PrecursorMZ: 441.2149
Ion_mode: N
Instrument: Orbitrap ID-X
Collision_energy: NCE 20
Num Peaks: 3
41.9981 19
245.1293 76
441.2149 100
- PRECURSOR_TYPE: [M-H]-
- Exact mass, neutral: 442.2216
- What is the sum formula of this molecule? C23H30N4O5
- Predicted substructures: amide; imide; urea; benzene ring; piperidine
- What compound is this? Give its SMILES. c1ccc2c(c1)N(C(=O)CN1C(=O)NC(CC)(CC)C1=O)CC(C(=O)N1CCCCC1)O2
